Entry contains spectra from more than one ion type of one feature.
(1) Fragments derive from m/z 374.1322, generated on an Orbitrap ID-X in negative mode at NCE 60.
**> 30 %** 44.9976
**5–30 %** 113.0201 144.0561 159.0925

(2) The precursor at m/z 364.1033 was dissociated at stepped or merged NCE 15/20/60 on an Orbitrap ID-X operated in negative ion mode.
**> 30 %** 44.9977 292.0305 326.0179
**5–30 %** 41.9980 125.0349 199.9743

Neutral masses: 329.1340 from 374.1322 as [M+HCOO]-; 329.1339 from 364.1033 as [M+Cl]-.
1. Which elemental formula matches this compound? C18H17F2N3O
2. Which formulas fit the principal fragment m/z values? from the [M+HCOO]- precursor, 159.0925 C10H11N2-, 144.0561 C8H6N3-, 113.0201 C6H3F2-
3. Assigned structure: c1cc(C(=O)NCc2nn(C(C)C)c3ccccc23)cc(F)c1F
4. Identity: 3,4-DIFLUORO-N-{[1-(PROPAN-2-YL)-1H-INDAZOL-3-YL]METHYL}BENZAMIDE
